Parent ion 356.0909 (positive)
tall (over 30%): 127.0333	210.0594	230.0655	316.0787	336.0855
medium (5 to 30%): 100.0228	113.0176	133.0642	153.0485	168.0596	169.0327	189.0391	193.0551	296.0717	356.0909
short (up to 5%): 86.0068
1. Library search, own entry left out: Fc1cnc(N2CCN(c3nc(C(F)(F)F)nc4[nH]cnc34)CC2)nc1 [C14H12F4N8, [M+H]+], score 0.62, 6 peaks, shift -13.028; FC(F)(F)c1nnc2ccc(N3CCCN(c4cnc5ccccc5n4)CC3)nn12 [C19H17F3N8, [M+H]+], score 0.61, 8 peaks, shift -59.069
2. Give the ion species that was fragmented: [M+H]+
3. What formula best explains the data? C13H12F3N7S
4. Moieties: piperazine; thiazole; trifluoromethyl
5. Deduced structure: FC(F)(F)c1nnc2ccc(N3CCN(c4nccs4)CC3)nn12
6. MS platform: Bruker timsTOF Pro 2
7. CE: 40 eV
8. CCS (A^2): 173.0
